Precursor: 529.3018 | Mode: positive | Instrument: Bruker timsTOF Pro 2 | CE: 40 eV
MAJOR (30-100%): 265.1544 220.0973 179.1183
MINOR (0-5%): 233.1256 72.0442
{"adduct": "[2M+H]+", "formula": "C14H20N2O3", "smiles": "COCCC(=O)Nc1ccc(C)c(C(=O)N(C)C)c1"}
